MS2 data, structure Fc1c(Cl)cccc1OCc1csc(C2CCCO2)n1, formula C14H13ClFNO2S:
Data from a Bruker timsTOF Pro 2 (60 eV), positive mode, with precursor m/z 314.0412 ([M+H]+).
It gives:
mz,intensity
70.9951,13
71.0492,40
78.0337,3
98.0064,3
99.0138,6
106.0650,3
113.0295,5
117.0572,4
138.0374,6
139.0447,3
150.0376,100
Collision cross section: 165.6
